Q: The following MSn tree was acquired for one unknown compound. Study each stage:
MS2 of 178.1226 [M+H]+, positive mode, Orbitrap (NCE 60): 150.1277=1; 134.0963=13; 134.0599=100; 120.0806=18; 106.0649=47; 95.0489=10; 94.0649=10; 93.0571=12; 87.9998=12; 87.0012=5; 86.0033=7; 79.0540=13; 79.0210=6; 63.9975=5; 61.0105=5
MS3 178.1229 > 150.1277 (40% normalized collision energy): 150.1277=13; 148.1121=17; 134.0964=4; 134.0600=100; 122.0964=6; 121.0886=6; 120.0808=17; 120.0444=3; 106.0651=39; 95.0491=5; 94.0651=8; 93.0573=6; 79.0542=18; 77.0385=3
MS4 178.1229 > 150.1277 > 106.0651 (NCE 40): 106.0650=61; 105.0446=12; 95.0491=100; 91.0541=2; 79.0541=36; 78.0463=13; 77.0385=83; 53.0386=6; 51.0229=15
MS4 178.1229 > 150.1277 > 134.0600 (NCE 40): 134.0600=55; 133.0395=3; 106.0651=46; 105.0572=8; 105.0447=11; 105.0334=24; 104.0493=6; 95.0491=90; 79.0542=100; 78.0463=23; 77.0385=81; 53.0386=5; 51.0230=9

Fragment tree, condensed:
C11H16NO+ -(CO)-> C10H16N+ -(C3H8)-> C7H8N+
{"formula": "C11H15NO", "class": "Benzene and substituted derivatives / Benzoyl derivatives", "name": "4-(Diethylamino)benzaldehyde", "smiles": "CCN(CC)c1ccc(C=O)cc1"}
